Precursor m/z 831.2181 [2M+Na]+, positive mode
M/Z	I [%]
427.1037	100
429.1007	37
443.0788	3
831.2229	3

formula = C20H21ClN2O5
rdbe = 11
instrument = Bruker timsTOF Pro 2
collision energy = 20 eV
ccs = 277.1
